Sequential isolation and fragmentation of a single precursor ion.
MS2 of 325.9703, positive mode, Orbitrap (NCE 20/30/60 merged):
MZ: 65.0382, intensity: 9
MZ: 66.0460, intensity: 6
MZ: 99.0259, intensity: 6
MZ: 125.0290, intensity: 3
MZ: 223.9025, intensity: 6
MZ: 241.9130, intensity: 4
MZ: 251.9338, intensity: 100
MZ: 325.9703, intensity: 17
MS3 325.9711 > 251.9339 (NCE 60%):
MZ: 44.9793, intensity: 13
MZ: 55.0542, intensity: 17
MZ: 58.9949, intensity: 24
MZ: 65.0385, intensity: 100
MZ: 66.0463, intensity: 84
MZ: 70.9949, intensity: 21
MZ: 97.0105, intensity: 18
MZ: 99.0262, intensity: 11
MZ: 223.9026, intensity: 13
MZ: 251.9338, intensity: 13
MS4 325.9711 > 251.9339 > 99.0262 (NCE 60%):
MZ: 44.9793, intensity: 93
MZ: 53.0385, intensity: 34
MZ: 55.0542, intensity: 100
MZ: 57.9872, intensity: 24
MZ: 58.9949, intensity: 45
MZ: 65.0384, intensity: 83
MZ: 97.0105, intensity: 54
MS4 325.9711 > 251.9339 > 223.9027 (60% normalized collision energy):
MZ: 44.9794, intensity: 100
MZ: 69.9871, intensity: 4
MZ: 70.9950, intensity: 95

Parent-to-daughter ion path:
C9H13INO2S+ -(C3H6O2)-> C6H7INS+ -(C2H4)-> C4H3INS+
{"adduct": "[M+H]+", "formula": "C9H12INO2S", "smiles": "CCOC(=O)C(C)(C)c1csc(I)n1"}
